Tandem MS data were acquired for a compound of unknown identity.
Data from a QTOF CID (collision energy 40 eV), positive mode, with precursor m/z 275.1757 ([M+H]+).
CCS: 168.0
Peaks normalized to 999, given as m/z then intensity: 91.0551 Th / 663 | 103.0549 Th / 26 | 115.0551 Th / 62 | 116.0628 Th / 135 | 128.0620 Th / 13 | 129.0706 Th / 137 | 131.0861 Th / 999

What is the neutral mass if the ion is [M+H]+? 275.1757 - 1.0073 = 274.1684 Da.
Candidate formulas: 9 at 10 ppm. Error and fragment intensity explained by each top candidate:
C16H22N2O2 +1.1 ppm, 99%
C9H22N8S -1.4 ppm, 33%
C9H19FN8O +6.7 ppm, 95%
Highest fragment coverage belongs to C16H22N2O2, which deviates by +1.1 ppm and has RDBE 7.
Working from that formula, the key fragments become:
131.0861 C10H11+, loss of C6H12N2O2
129.0706 C10H9+, loss of C6H14N2O2
116.0628 C9H8+, loss of C7H15N2O2
115.0551 C9H7+, loss of C7H16N2O2
91.0551 C7H7+, loss of C9H16N2O2; benzyl/tropylium
Fragment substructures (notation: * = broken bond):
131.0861 *CC(C)=Cc1ccccc1
129.0706 *CC(C)=Cc1ccccc1
116.0628 *C(C)=Cc1ccccc1
115.0551 *C(C)=Cc1ccccc1
Output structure CC(=Cc1ccccc1)CN1CCOC(C)C1C(N)=O, formula C16H22N2O2.
Caveat: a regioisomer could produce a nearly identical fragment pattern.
